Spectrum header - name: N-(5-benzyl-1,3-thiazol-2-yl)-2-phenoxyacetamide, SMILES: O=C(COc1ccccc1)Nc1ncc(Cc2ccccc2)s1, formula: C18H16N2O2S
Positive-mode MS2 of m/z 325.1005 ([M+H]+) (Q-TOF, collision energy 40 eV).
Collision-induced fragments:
77.039[14] C6H5+ / 79.054[6] C6H7+ / 91.054[26] C7H7+ / 107.049[11] C7H7O+ / 115.055[4] /
130.066[10] / 147.027[4] / 148.033[3] / 176.053[9] C10H10NS+ / 189.054[7] /
190.056[26] C10H10N2S+ / 191.064[22] C10H11N2S+ / 192.061[5] / 203.064[100] C11H11N2S+ / 205.062[6] /
217.043[11] C11H9N2OS+
CCS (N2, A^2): 181.1
